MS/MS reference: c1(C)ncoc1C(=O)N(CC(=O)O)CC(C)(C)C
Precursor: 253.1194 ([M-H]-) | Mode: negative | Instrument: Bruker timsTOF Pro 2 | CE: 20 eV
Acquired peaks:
strong (>30%): 209.130 253.120 82.031 126.092 84.046
medium (5-30%): 114.092 94.030 181.135
